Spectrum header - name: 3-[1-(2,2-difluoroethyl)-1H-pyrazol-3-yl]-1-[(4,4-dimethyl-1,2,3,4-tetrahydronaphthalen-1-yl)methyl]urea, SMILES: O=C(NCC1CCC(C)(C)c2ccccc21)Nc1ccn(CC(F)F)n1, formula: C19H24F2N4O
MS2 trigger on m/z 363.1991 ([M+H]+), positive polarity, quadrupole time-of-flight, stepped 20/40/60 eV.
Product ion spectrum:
30-100%	363.200 [C19H25F2N4O+] / 131.086 [C10H11+] / 117.070 [C9H9+]
5-30%	173.133 / 91.054 [C7H7+] / 174.048 [C6H6F2N3O+] / 148.069 [C5H8F2N3+] / 115.055 [C9H7+] / 191.075 [C6H9F2N4O+]
0-5%	129.070 [C10H9+] / 128.062 [C5H7FN3+] / 154.042 [C6H5FN3O+] / 190.160
